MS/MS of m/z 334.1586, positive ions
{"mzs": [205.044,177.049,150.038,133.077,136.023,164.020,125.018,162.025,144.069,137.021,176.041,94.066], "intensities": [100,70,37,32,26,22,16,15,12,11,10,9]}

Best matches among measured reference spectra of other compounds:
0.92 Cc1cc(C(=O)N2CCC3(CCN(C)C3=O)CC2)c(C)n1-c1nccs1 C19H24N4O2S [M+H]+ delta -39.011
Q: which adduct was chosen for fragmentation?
[M+H]+
Neutral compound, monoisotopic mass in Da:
333.1511
Candidate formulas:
C9H25ClFN7OS (-0.2 ppm), C17H23N3O2S (+0.7 ppm), C12H26F3N3S2 (-2.1 ppm), C15H25FNO4P (+2.4 ppm), C14H21F6NO (-4.2 ppm); 46 CHNOPSFCl formulas within 10 ppm
Based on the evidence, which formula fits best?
C17H23N3O2S
Which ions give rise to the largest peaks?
205.044 C10H9N2OS+, 177.049 C9H9N2S+, 133.077 C8H9N2+
Structural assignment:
Cc1cc(C(=O)NC2CCCC2(C)CO)c(C)n1-c1nccs1
Instrument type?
Bruker timsTOF Pro 2
Which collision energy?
60 eV
CCS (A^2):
182.4
